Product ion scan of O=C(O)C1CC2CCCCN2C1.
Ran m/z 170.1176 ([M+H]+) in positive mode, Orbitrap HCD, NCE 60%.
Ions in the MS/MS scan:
>30%: [152.1069 / 134.0963 / 124.1119 / 122.0962 / 96.0805 / 81.0695 / 68.0491 / 55.0540]
